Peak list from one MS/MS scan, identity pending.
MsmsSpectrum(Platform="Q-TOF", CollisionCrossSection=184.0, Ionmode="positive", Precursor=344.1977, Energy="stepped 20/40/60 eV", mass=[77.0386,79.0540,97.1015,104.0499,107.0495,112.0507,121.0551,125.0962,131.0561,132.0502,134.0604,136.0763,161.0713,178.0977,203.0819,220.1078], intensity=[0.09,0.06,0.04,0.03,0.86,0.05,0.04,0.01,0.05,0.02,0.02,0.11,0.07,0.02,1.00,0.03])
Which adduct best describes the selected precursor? [M+H]+. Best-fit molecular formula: C19H25N3O3. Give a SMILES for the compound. COc1ccccc1C(NC(=O)CC1CCCCC1)c1noc(C)n1.
